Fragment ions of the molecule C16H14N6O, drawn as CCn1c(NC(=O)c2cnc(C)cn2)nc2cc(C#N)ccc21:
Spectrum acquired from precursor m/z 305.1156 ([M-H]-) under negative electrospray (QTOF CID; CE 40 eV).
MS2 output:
strong (>30%): 183.0320 [C9H3N4O-]
medium (5-30%): 157.0511 [C8H5N4-] 277.0883
weak (<5%): 249.0888 [C13H9N6-]
